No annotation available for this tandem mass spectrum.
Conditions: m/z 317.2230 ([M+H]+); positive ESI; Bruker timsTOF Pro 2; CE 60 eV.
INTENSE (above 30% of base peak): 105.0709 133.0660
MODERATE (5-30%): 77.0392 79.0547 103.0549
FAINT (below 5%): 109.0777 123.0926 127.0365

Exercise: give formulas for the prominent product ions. 133.0660 C9H9O+, 105.0709 C8H9+, 103.0549 C8H7+, 79.0547 C6H7+, 77.0392 C6H5+. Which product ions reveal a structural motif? 77.0392 = phenyl. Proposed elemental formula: C19H28N2O2. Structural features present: amide, tertiary amine, benzene ring, morpholine. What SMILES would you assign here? Cc1cccc(C(=O)N2CCCC(N3CCOCC3)CC2)c1C.
